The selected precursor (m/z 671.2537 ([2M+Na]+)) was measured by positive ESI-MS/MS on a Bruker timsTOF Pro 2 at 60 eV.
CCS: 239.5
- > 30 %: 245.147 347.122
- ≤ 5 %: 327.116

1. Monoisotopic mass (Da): 324.1319
2. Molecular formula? C13H22F2N2O3S
